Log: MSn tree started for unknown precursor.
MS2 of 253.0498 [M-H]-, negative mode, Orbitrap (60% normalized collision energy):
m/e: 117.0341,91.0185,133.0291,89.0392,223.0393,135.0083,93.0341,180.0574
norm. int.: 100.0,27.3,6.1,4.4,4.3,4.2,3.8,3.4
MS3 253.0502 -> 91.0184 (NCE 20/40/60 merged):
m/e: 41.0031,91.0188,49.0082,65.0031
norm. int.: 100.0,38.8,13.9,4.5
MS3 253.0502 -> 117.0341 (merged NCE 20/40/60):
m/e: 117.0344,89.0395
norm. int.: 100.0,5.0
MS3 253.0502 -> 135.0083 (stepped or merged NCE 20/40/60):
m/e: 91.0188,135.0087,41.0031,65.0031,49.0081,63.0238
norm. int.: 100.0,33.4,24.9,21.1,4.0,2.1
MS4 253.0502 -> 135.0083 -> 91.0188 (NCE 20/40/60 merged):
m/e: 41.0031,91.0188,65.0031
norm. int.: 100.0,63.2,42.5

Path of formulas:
C15H9O4- -(C9H6O3)-> C6H3O-
C15H9O4- -(C7H4O3)-> C8H5O-
{"formula": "C15H10O4", "class": "Phenylpropanoids and polyketides > Flavonoids > Flavones", "np_class": "Shikimates and Phenylpropanoids / Flavonoids / Flavones", "smiles": "O=c1cc(-c2ccc(O)cc2)oc2cc(O)ccc12", "name": "7,4'-Dihydroxyflavone", "main_family": "Fabaceae"}
